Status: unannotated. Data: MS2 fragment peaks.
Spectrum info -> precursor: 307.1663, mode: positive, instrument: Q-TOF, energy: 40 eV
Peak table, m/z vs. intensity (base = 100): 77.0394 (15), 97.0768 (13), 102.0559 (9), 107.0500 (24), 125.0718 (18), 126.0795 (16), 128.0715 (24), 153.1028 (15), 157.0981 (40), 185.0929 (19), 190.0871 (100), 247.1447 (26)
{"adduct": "[M+H]+", "neutral_mass": "306.1580", "fragments": "247.1447 C14H19N2O2+, 190.0871 C11H12NO2+, 185.0929 C8H13N2O3+, 157.0981 C7H13N2O2+, 128.0715 C6H10NO2+, 126.0795 C6H10N2O+, 125.0718 C6H9N2O+, 107.0500 C7H7O+", "formula": "C16H22N2O4", "rdbe": "7", "smiles": "COC(=O)C(C)N1CCCN(C(=O)Oc2ccccc2)CC1"}
